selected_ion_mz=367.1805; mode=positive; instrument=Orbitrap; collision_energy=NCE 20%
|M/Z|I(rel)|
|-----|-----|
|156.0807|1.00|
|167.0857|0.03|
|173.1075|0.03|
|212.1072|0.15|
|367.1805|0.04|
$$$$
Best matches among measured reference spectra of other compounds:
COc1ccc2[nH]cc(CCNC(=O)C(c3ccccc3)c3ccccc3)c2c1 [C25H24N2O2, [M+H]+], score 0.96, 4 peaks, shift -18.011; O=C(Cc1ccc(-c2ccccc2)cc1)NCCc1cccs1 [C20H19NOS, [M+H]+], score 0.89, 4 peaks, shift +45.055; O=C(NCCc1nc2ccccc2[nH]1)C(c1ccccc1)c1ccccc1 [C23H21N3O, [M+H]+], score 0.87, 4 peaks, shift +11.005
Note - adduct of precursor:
[M+H]+
Candidate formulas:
C25H22N2O (0.0 ppm), C15H31N2O4PS (-2.7 ppm), C22H23FN2O2 (-3.1 ppm), C18H19FN8 (+4.2 ppm), C10H20F6N8 (+4.7 ppm); 32 CHNOPSFCl formulas within 5 ppm
Formula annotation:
C25H22N2O
Assign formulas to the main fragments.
212.1072 C14H14NO+, 167.0857 C13H11+, 156.0807 C11H10N+
Molecule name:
2,2-diphenyl-1-(1,3,4,5-tetrahydro-2H-pyrido[4,3-b]indol-2-yl)ethanone
What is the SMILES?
O=C(C(c1ccccc1)c1ccccc1)N1CCc2[nH]c3ccccc3c2C1
